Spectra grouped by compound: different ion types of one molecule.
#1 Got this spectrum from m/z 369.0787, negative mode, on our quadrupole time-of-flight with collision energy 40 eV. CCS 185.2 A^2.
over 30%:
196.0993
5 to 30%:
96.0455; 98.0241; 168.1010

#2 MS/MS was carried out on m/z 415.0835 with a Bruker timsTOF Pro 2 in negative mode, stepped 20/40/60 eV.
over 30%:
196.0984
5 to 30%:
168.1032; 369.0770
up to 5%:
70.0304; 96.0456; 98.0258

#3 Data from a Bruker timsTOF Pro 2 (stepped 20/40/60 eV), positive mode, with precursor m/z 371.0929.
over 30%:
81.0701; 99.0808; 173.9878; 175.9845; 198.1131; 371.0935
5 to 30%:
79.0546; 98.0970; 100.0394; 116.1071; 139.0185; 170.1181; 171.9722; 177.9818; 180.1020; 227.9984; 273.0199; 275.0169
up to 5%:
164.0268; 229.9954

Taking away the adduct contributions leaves 370.0860 from 369.0787 as [M-H]-, 370.0853 from 415.0835 as [M+HCOO]-, 370.0856 from 371.0929 as [M+H]+.
Q: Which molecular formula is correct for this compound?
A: C17H20Cl2N2O3
Q: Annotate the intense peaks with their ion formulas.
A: from the [M+HCOO]- precursor, 369.0770 C17H19Cl2N2O3-, 196.0984 C10H14NO3-, 168.1032 C9H14NO2-, 98.0258 C4H4NO2-
Q: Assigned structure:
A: CC(NC(=O)C1CC(=O)N(c2cc(Cl)cc(Cl)c2)C1)C1CCCO1
